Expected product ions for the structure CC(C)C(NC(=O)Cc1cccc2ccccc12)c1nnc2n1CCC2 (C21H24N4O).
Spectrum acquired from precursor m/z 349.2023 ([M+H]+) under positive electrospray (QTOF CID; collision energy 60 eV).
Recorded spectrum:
productMz=72.082, intensity=5.8, id=C4H10N+ | productMz=82.041, intensity=11.6, id=C3H4N3+ | productMz=82.066, intensity=2.4, id=C5H8N+ | productMz=110.072, intensity=100.0, id=C5H8N3+ | productMz=115.055, intensity=11.9 | productMz=122.072, intensity=3.8, id=C6H8N3+ | productMz=123.080, intensity=3.6 | productMz=136.088, intensity=5.3, id=C7H10N3+ | productMz=137.083, intensity=4.1, id=C6H9N4+ | productMz=141.071, intensity=57.7, id=C11H9+ | productMz=149.096, intensity=3.3 | productMz=164.119, intensity=17.3, id=C9H14N3+
Ion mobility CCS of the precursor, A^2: 181.2
